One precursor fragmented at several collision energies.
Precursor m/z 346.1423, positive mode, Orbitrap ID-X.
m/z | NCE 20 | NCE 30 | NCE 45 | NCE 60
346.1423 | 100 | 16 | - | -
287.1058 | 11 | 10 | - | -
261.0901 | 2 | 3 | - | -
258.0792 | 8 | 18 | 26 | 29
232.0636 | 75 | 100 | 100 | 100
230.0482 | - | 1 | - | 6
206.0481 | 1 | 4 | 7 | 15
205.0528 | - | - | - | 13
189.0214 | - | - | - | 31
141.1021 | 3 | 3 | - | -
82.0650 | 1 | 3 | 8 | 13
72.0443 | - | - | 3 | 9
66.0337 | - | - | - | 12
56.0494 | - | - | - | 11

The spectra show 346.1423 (C17H21ClN5O+) as the strongest signal at low energy, with 232.0636 (C12H11ClN3+) taking its place at high energy.
- How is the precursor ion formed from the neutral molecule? [M+H]+
- Exercise: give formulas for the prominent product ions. 287.1058 C15H16ClN4+; 258.0792 C14H13ClN3+; 232.0636 C12H11ClN3+; 206.0481 C10H9ClN3+; 189.0214 C10H6ClN2+; 82.0650 C5H8N+; 66.0337 C4H4N+; 56.0494 C3H6N+
- What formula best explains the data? C17H20ClN5O
- Output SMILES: CNC(=O)CN1CCN(c2ccc(-c3ccccc3Cl)nn2)CC1
